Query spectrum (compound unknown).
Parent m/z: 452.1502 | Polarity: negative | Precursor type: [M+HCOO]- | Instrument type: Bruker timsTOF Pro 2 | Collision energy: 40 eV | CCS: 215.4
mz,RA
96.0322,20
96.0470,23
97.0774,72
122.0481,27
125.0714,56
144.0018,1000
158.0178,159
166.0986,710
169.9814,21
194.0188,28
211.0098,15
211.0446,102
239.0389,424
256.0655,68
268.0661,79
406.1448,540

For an [M+HCOO]- ion, the uncharged species has mass 452.1502 - 44.9982 = 407.1520 Da.
Taking C19H23ClFN5O2 from the 139 candidates at 10 ppm (-1.1 ppm error, RDBE 10).
The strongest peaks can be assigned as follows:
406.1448 C19H22ClFN5O2-, loss of formic acid from the adduct (CH2O2)
268.0661 C12H12ClFN3O-, loss of C8H12N2O3
256.0655 C11H12ClFN3O-, loss of C9H12N2O3
239.0389 C11H9ClFN2O-, loss of C9H15N3O3
211.0446 C10H9ClFN2-, loss of C10H15N3O4
166.0986 C8H12N3O-, loss of C12H12ClFN2O3
158.0178 C7H6ClFN-, loss of C13H18N4O4
144.0018 C6H4ClFN-, loss of C14H20N4O4
97.0774 C5H9N2-, loss of C15H15ClFN3O4
Annotated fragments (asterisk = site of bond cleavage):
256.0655 *N(*)C(=O)NC1CCN(c2ccc(Cl)c(F)c2)C1
239.0389 *C(=O)NC1CCN(c2ccc(Cl)c(F)c2)C1
211.0446 *NC1CCN(c2ccc(Cl)c(F)c2)C1
166.0986 *N1CCC(c2nc(C)no2)CC1
Confirmed: Cc1noc(C2CCN(C(=O)NC3CCN(c4ccc(Cl)c(F)c4)C3)CC2)n1 (C19H23ClFN5O2).
